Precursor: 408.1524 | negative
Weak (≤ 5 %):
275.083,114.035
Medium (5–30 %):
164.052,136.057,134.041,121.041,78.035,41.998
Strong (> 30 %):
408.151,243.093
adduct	[M-H]-
formula	C23H21F2N3O2
precursor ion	C23H20F2N3O2-
smiles	Cc1cc(CNC(=O)c2cncc(C(=O)NCc3ccc(F)c(C)c3)c2)ccc1F
instrument	Orbitrap ID-X, MSn scans merged into one pseudo-MS2
collision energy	stepped or merged NCE 20/30/40/60
